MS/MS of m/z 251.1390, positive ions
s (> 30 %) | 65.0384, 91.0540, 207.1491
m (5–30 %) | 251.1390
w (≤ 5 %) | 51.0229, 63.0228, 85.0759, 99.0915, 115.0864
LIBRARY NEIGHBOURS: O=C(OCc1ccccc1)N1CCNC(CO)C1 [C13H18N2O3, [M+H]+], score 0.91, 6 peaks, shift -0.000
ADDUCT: [M+H]+
FORMULA: C13H18N2O3
DIAGNOSTIC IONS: 91.0540 = benzyl/tropylium
SMILES: O=C(OCc1ccccc1)N1CCNCC1CO
INSTRUMENT: Orbitrap ID-X, MSn scans merged into one pseudo-MS2
COLLISION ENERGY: stepped or merged NCE 15/20/40/60
